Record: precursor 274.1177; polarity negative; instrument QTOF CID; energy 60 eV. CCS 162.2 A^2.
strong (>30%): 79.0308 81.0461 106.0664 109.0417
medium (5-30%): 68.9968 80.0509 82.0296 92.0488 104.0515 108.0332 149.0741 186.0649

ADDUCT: [M-H]-
NEUTRAL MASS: 275.1245
PRECURSOR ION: C12H15F3N3O-
FRAGMENTS: 109.0417 C5H5N2O-, 108.0332 C5H4N2O-, 106.0664 C7H8N-, 81.0461 C4H5N2-, 80.0509 C5H6N-
FORMULA: C12H16F3N3O
RDBE: 5
GROUPS: amide; piperidine; pyrazole; trifluoromethyl
SMILES: Cc1c[nH]nc1C(=O)N1CCC(CC(F)(F)F)CC1
